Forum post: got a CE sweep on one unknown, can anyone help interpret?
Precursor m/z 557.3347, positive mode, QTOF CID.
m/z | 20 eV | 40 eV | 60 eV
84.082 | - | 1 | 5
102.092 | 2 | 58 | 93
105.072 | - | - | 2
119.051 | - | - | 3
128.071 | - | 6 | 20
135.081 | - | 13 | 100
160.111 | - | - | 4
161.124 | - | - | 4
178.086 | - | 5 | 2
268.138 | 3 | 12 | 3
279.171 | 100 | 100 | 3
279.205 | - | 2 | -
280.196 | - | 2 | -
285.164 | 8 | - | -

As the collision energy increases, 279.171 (C15H23N2O3+) gives way to 135.081 (C9H11O+) as the dominant ion.
ADDUCT	[2M+H]+
FRAGMENTS	279.171 C15H23N2O3+, 135.081 C9H11O+, 128.071 C6H10NO2+, 102.092 C5H12NO+
FORMULA	C15H22N2O3
NAME	N-[(3-methoxy-5-methylphenyl)methyl]-3-methylmorpholine-4-carboxamide
SMILES	COc1cc(C)cc(CNC(=O)N2CCOCC2C)c1
